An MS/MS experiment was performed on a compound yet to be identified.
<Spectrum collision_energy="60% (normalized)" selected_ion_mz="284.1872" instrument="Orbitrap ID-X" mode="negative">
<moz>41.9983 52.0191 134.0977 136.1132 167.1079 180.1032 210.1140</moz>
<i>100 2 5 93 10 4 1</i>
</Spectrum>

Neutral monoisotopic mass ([M-H]-): 284.1872 + 1.0073 = 285.1945 Da
Candidate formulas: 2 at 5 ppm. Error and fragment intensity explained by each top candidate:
C15H27NO4 +1.6 ppm, 100%
C16H23N5 -3.0 ppm, 46%
In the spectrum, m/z 41.9983 is attributed to CNO- from C15H27NO4, which C16H23N5 cannot reproduce.
Fragments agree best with C15H27NO4, which has 3 rings plus double bonds and a +1.6 ppm error.
Here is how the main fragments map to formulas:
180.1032 C10H14NO2-, loss of C5H12O2
167.1079 C10H15O2-, loss of C5H11NO2
136.1132 C9H14N-, loss of C6H12O4
134.0977 C9H12N-, loss of C6H14O4
41.9983 CNO-, loss of C14H26O3; cyanate
These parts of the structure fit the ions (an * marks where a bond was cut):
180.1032 *OC(=O)NC(*)CCC1CCCCC1
167.1079 *C(CCC1CCCCC1)C(=O)O
136.1132 *NC(*)CCC1CCCCC1
Hence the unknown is C1(CCC(NC(=O)OC(C)(C)C)C(=O)O)CCCCC1, corresponding to C15H27NO4.
